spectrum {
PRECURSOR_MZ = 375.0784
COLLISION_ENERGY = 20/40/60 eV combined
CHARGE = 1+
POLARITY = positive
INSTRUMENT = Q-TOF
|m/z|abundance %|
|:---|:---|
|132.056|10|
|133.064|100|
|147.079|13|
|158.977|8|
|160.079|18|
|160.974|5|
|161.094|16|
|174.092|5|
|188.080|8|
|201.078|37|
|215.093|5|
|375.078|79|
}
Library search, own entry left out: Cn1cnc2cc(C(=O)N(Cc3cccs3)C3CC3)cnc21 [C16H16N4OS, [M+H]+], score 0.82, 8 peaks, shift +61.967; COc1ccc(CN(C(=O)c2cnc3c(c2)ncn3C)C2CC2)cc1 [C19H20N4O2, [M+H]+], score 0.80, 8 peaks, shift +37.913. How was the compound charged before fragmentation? [M+H]+. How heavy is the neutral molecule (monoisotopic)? 374.0701. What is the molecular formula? C18H16Cl2N4O. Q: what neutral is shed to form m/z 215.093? C7H6Cl2. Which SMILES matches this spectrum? n1(C)cnc2cc(C(=O)N(Cc3ccc(Cl)c(Cl)c3)C3CC3)cnc21.
